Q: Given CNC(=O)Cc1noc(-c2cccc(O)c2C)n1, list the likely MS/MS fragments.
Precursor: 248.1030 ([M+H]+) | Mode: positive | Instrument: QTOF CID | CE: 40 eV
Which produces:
- MAJOR [>30%]: 77.0392 [C6H5+] 79.0546 [C6H7+] 107.0496 [C7H7O+] 131.0733 135.0445 159.0683
- MODERATE [5-30%]: 120.0447 130.0656 131.0495 133.0519 134.0607 146.0610 158.0610 [C10H8NO+] 162.0554 230.0930 [C12H12N3O2+]
- MINOR [<5%]: 104.0501 116.0502 121.0654 132.0444 148.0393
